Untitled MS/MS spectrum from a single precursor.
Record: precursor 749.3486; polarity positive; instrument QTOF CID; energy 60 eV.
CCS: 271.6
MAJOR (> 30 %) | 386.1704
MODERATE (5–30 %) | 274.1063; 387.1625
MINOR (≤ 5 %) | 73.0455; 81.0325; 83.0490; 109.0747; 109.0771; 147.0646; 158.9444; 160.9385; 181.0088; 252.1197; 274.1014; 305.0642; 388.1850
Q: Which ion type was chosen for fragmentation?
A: [2M+Na]+
Q: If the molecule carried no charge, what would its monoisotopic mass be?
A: 363.1794
Q: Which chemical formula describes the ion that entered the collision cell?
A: C36H50N6NaO10+
Q: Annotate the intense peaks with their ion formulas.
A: 109.0771 C6H9N2+
Q: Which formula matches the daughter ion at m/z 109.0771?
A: C6H9N2+
Q: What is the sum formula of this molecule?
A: C18H25N3O5
Q: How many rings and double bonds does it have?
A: 8
Q: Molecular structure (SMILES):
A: COCc1ccc(C(=O)NC(c2nc(C(C)C)no2)C2CCOCC2)o1
